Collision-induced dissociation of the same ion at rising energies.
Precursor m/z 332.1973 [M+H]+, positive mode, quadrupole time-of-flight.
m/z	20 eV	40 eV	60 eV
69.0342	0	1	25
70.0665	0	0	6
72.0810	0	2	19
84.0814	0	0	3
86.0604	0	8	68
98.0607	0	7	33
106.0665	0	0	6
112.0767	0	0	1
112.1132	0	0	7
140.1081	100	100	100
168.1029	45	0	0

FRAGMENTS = 168.1029 C9H14NO2+; 140.1081 C8H14NO+; 98.0607 C5H8NO+; 86.0604 C4H8NO+; 72.0810 C4H10N+; 69.0342 C4H5O+
FORMULA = C18H25N3O3
SMILES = CC(C)C(C(=O)N(C)Cc1ccc(C(N)=O)cc1)N1CCCC1=O
